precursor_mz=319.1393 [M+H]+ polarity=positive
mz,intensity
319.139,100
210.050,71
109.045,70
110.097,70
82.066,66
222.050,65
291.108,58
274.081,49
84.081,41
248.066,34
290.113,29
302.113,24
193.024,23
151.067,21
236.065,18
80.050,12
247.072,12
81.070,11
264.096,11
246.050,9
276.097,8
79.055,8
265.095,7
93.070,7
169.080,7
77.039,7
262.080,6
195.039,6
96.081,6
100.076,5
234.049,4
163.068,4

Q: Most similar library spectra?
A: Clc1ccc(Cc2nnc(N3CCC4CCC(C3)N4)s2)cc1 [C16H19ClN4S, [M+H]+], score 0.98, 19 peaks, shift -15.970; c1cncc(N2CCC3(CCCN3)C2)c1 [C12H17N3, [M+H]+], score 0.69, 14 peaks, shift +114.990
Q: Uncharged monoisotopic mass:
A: 318.1314
Q: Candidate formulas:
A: C16H19FN4S (+1.8 ppm), C16H14N8 (-6.7 ppm), C10H24ClFN4O2S (+8.7 ppm); 45 CHNOPSFCl formulas within 10 ppm
Q: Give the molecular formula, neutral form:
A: C16H19FN4S
Q: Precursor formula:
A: C16H20FN4S+
Q: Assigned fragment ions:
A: 291.108 C14H16FN4S+; 274.081 C14H13FN3S+; 222.050 C10H9FN3S+; 210.050 C9H9FN3S+; 110.097 C7H12N+; 109.045 C7H6F+; 84.081 C5H10N+; 82.066 C5H8N+
Q: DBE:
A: 9
Q: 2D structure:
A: Fc1ccc(Cc2nnc(N3CCC4CCC(C3)N4)s2)cc1
Q: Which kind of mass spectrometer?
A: Bruker timsTOF Pro 2
Q: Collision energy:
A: 40 eV
Q: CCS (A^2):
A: 175.6
